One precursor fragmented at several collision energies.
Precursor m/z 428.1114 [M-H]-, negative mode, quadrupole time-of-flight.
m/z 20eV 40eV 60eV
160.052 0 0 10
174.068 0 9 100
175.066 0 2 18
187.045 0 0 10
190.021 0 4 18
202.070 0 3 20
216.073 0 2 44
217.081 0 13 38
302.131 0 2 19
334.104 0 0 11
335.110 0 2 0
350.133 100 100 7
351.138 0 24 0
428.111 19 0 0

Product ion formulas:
350.133 C20H20N3OS-; 334.104 C19H16N3OS-; 217.081 C12H13N2S-; 202.070 C12H12NS-
What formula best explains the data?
C21H23N3O3S2
Please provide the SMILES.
CC(C)c1ccc(-c2csc(NC(=O)c3ccccc3N(C)S(C)(=O)=O)n2)cc1
